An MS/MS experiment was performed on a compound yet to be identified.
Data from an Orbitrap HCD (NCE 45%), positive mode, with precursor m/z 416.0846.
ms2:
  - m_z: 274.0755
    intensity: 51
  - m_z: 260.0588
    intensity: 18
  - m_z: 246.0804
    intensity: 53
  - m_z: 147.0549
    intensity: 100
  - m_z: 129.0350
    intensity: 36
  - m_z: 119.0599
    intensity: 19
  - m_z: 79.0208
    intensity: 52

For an [M+H]+ ion, the uncharged species has mass 416.0846 - 1.0073 = 415.0773 Da.
My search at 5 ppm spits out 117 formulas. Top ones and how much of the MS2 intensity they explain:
C12H16F3N5O6S 0.0 ppm, 100%
C18H17N5O3S2 +0.1 ppm, 100%
C16H11F2N9OS -0.5 ppm, 100%
C18H14F5N3OS -1.1 ppm, 100%
Rather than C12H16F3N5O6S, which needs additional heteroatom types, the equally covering C18H17N5O3S2 is selected (+0.1 ppm, RDBE 13).
Diagnostic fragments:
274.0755 C12H12N5OS+, loss of C6H6O2S
260.0588 C11H10N5OS+, loss of C7H8O2S
246.0804 C11H12N5S+, loss of C7H6O3S
Candidate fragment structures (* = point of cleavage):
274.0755 *Nc1cc(-c2nn3c(CC)nnc3s2)ccc1OC
246.0804 *Nc1cc(-c2nn3c(CC)nnc3s2)ccc1*
Assigned: N-[5-(3-ethyl[1,2,4]triazolo[3,4-b][1,3,4]thiadiazol-6-yl)-2-methoxyphenyl]benzenesulfonamide / C18H17N5O3S2 / O(C)c1ccc(-c2nn3c(CC)nnc3s2)cc1NS(=O)(=O)c1ccccc1
